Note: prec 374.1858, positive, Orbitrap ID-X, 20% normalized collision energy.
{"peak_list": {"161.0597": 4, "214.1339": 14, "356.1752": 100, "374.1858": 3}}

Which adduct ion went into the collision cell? [M+H]+
Candidate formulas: C23H23N3O2 (-1.3 ppm), C10H28ClN9O2S (+2.7 ppm), C20H24FN3O3 (-4.4 ppm); 33 CHNOPSFCl formulas within 5 ppm
What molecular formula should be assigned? C23H23N3O2
Which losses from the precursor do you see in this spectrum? H2O (water) to 356.1752
Groups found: amide, ketone, benzene ring, imidazole
In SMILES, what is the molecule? O=C(CCC(=O)c1ccccc1)Nc1ccccc1-c1cn2c(n1)CCCC2
